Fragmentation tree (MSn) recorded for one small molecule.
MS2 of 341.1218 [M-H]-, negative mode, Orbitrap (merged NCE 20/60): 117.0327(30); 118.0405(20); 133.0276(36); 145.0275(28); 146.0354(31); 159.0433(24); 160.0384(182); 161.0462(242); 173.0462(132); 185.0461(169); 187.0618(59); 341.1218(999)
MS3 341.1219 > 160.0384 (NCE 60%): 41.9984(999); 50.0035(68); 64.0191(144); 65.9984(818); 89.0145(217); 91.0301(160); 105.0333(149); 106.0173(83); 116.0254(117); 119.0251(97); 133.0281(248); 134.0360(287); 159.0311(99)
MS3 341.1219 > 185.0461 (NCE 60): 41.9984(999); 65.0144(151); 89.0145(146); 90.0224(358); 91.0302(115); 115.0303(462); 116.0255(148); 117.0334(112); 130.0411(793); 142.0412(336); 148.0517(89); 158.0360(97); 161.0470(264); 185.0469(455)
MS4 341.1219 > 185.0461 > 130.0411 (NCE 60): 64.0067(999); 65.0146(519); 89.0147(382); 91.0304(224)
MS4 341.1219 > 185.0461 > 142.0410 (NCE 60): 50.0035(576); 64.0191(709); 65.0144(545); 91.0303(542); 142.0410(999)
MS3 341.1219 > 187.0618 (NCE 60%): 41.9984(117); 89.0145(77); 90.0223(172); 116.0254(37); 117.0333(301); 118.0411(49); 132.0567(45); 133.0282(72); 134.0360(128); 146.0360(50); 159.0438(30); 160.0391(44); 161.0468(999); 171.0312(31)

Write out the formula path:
C18H15F2N4O- -(C11H11F2)-> C7H4N4O-
C18H15F2N4O- -(C9H10F2)-> C9H5N4O- -(C2HNO)-> C7H4N3-
C18H15F2N4O- -(C9H10F2)-> C9H5N4O- -(CHNO)-> C8H4N3-
C18H15F2N4O- -(C9H8F2)-> C9H7N4O-
1. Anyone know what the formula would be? C18H16F2N4O
2. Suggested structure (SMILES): O=c1[nH]cnc2c(N3CCC(c4ccc(F)c(F)c4)CC3)nccc12
